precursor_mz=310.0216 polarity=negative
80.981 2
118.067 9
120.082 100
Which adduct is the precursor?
[M-H]-
Formula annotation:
C13H13NO4S2
Best-matching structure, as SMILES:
Cc1ccc(NS(=O)(=O)c2cc(C(=O)O)cs2)cc1C
Which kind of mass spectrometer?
Bruker timsTOF Pro 2
CE:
60 eV
Collision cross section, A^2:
169.3
